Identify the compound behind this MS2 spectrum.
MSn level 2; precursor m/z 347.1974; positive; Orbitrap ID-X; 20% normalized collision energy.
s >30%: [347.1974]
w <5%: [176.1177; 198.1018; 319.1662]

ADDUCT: [M+H]+
FORMULA: C20H22N6
RDBE: 13
NAME: 2-[4-(6-Cyclobutylpyrimidin-4-yl)piperazin-1-yl]quinoxaline
SMILES: c1ccc2nc(N3CCN(c4cc(C5CCC5)ncn4)CC3)cnc2c1
